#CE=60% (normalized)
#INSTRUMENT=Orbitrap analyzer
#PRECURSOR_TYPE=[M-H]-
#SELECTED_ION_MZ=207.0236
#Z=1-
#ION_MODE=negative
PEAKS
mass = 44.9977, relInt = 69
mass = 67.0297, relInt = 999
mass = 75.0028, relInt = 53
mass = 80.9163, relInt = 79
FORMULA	C9H8N2O2S
SMILES	O=C(O)c1ccc(Cn2cccn2)s1
